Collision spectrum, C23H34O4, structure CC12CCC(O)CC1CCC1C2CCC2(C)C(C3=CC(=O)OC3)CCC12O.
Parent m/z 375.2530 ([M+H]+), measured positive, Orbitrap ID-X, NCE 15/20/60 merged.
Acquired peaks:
339.2318=100 "C23H31O2+";
375.2533=25 "C23H35O4+";
357.2420=24 "C23H33O3+";
105.0696=15 "C8H9+";
79.0539=13 "C6H7+";
93.0696=12 "C7H9+";
131.0854=11 "C10H11+";
91.0540=10 "C7H7+";
321.2211=10 "C23H29O+";
205.1224=9 "C13H17O2+";
95.0852=9 "C7H11+";
293.2261=9 "C22H29+"
